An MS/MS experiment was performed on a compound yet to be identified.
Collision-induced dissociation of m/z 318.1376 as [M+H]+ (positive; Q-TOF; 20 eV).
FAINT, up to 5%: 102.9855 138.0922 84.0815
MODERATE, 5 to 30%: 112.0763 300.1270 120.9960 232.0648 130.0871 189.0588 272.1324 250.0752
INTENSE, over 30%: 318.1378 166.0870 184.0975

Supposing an [M+H]+ ion, M works out to 318.1376 - 1.0073 = 317.1303 Da.
Accurate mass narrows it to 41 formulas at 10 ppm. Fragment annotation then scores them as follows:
C12H17F2N5O3 +1.2 ppm, 86%
C14H23NO5S +2.0 ppm, 100%
C15H16FN5O2 +4.8 ppm, 89%
C8H24N5O4PS +5.2 ppm, 99%
Highest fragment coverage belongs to C14H23NO5S, which deviates by +2.0 ppm and has RDBE 4.
Assign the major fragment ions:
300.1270 C14H22NO4S+, loss of water (H2O)
184.0975 C9H14NO3+, loss of C5H10O2S
166.0870 C9H12NO2+, loss of C5H12O3S
120.9960 C3H5O3S+, loss of C11H19NO2
112.0763 C6H10NO+, loss of C8H14O4S
Which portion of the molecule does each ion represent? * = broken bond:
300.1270 *C(=O)C1CCCN(C(=O)CCS(=O)(=O)C2CCCC2)C1
184.0975 *CCC(=O)N1CCCC(C(=O)O)C1
166.0870 *CCC(=O)N1CCCC(C(*)=O)C1
120.9960 *C(=O)CCS(*)(=O)=O
Note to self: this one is O=C(O)C1CCCN(C(=O)CCS(=O)(=O)C2CCCC2)C1, C14H23NO5S.
